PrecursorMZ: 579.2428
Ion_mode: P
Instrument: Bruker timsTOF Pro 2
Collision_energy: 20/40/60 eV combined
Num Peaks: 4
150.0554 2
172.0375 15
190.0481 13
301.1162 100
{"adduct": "[2M+Na]+", "formula": "C14H18N2O4", "precursor_ion": "C28H36N4NaO8+", "fragments": "301.1162 C14H18N2NaO4+, 172.0375 C8H7NNaO2+", "smiles": "O=C(O)C(CC1CC1)NC(=O)Cn1ccc(C)cc1=O"}
